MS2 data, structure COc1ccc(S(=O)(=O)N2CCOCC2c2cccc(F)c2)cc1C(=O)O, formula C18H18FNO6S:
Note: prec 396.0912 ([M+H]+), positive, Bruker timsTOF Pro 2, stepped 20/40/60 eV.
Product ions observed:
(91.0538, 29);(97.0468, 34);(135.1012, 15);(178.0168, 36);(178.0248, 16);(179.0597, 100);(185.0367, 29);(189.0343, 38);(197.1271, 31);(223.1130, 25);(258.0415, 20)
CCS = 191.5
